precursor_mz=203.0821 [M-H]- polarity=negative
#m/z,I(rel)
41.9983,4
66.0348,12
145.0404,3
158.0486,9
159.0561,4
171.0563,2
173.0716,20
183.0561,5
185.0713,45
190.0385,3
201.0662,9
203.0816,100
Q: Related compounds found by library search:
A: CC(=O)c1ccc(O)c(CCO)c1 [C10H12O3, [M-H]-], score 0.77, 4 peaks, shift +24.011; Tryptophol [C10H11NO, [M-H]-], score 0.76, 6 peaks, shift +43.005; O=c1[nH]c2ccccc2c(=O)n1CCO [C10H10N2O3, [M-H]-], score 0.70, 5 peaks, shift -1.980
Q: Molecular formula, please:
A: C11H12N2O2
Q: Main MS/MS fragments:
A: 185.0713 C11H9N2O-, 173.0716 C10H9N2O-, 159.0561 C9H7N2O-, 158.0486 C9H6N2O-
Q: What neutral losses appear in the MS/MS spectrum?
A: H2O (water) to 185.0713; CH2O (formaldehyde) to 173.0716
Q: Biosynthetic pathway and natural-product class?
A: Alkaloids / Anthranilic acid alkaloids
Q: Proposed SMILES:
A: OCCCc1nc(O)c2ccccc2n1
Q: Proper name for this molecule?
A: Pegamine
Q: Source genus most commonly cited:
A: Peganum
Q: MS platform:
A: Orbitrap ID-X
Q: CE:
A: stepped or merged NCE 20/45/60
